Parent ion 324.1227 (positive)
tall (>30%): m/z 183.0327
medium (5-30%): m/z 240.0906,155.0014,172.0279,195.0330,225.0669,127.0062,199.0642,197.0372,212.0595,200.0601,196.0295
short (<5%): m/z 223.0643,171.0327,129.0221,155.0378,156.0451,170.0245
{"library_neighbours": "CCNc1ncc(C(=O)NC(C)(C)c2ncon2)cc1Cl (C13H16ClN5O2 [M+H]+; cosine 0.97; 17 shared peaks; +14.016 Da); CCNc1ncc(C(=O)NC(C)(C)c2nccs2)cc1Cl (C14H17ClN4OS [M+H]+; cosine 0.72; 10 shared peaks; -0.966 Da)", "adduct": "[M+H]+", "formula": "C14H18ClN5O2", "groups": "amide, pyridine, aryl chloride", "smiles": "N(CC)c1ncc(C(=O)NC(C)(C)c2noc(C)n2)cc1Cl", "instrument": "Bruker timsTOF Pro 2", "collision_energy": "40 eV", "ccs": "183.8"}
